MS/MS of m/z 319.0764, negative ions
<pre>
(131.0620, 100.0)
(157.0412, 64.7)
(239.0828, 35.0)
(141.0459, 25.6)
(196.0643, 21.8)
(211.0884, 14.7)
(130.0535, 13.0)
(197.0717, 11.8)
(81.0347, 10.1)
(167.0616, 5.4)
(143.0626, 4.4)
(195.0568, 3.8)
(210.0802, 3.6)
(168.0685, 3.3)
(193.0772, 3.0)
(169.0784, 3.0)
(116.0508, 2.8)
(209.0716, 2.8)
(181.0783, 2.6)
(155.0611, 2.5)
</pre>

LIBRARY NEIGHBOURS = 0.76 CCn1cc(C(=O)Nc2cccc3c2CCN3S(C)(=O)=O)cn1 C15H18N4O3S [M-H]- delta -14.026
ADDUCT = [M-H]-
CANDIDATE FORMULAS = C8H22ClN4O3PS (-0.6 ppm), C15H16N2O4S (+1.9 ppm), C13H18FO6P (+3.7 ppm); 78 CHNOPSFCl formulas within 10 ppm
FORMULA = C15H16N2O4S
FRAGMENTS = 239.0828 C14H11N2O2-, 211.0884 C13H11N2O-, 197.0717 C12H9N2O-, 157.0412 C9H5N2O-, 141.0459 C9H5N2-, 131.0620 C8H7N2-, 130.0535 C8H6N2-, 81.0347 C5H5O-
GROUPS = amide; aniline nitrogen; sulfonamide; benzene ring; furan
SMILES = S(C)(=O)(=O)N1CCc2c(NC(=O)c3ccoc3C)cccc21
INSTRUMENT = Bruker timsTOF Pro 2
COLLISION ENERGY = 60 eV
CCS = 173.8
